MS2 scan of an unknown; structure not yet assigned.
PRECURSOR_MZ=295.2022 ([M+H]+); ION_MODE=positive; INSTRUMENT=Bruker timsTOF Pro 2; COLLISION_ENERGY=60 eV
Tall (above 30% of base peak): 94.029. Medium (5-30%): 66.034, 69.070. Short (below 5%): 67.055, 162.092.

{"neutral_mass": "294.1943", "formula": "C16H26N2O3", "smiles": "CN(CC(C)(CO)CO)C(=O)c1cccn1C1CCCC1"}
